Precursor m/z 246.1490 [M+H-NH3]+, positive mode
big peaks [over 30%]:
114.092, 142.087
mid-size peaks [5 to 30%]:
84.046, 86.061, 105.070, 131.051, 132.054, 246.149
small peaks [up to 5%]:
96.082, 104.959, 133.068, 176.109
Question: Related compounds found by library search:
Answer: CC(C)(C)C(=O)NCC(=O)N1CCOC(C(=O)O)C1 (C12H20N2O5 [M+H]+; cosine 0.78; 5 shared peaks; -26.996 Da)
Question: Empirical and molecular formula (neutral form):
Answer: C15H22N2O2
Question: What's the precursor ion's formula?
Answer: C15H20NO2+
Question: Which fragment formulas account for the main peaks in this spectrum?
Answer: 142.087 C7H12NO2+, 114.092 C6H12NO+, 105.070 C8H9+
Question: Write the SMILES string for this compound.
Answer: CC1CN(C(=O)CC(N)c2ccccc2)CCCO1
Question: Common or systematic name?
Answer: 3-amino-1-(2-methyl-1,4-oxazepan-4-yl)-3-phenylpropan-1-one
Question: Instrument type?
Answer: Bruker timsTOF Pro 2
Question: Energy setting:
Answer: 20 eV
Question: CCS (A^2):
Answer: 155.2
